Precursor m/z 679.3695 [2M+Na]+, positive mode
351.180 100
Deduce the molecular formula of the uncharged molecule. C18H24N4O2
Which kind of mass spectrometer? Bruker timsTOF Pro 2
Which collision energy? 20 eV
Collision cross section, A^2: 251.6
